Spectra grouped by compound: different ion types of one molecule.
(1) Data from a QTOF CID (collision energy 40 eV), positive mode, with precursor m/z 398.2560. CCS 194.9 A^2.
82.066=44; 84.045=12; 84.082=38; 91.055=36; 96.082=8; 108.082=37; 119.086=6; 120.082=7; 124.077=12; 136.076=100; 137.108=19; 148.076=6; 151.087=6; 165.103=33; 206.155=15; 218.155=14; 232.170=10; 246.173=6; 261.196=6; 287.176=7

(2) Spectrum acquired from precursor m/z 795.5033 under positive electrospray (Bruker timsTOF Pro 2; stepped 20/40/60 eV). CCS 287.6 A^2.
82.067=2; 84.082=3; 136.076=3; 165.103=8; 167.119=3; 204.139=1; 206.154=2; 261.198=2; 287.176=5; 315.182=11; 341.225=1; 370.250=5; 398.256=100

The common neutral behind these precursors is 397.2487 from 398.2560 as [M+H]+, 397.2480 from 795.5033 as [2M+H]+.
State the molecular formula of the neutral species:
C22H31N5O2
Label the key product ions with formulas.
from the [M+H]+ precursor, 136.076 C8H10NO+, 108.082 C7H10N+, 91.055 C7H7+, 84.082 C5H10N+, 82.066 C5H8N+
Structure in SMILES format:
Cc1c(C(=O)N2CCC(OCCCc3ccccc3)C2)nnn1C1CCNCC1
Name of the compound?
4-{5-methyl-4-[3-(3-phenylpropoxy)pyrrolidine-1-carbonyl]-1H-1,2,3-triazol-1-yl}piperidine
